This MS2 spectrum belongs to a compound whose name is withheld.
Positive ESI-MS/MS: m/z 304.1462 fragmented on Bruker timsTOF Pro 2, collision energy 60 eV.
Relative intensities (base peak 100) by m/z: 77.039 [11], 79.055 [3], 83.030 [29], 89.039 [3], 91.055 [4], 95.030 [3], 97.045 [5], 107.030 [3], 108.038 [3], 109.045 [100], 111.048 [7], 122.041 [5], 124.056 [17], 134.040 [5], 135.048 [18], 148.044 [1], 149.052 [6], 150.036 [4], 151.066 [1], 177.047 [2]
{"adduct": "[M+H]+", "formula": "C16H18FN3O2", "smiles": "Fc1ccc(Cc2noc(NC3CCOC3C3CC3)n2)cc1"}
